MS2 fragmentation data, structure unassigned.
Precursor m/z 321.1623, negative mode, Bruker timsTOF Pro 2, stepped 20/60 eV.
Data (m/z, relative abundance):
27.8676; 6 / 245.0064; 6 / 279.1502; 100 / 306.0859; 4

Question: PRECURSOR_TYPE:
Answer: [M-H]-
Question: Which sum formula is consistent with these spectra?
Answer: C17H23FN2O3
Question: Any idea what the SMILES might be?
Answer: CC(=O)N1CCCC(O)(C(=O)NCCc2ccc(F)cc2C)C1
